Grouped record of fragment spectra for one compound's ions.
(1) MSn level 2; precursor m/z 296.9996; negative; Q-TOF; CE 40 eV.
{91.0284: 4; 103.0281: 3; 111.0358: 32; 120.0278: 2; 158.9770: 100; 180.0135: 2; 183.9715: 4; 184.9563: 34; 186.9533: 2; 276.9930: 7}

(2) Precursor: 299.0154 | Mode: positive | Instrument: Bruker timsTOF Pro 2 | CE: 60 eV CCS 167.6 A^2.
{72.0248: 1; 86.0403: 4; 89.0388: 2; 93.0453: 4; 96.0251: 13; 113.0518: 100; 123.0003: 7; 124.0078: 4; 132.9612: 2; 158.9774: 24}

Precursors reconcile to 298.0069 from 296.9996 as [M-H]-; 298.0081 from 299.0154 as [M+H]+.
formula	C13H9Cl2FN2O
fragments	from the [M+H]+ precursor, 124.0078 C7H5Cl+, 113.0518 C5H6FN2+, 96.0251 C5H3FN+, 93.0453 C5H5N2+
smiles	O=C(Cc1ccc(Cl)c(Cl)c1)Nc1ccncc1F
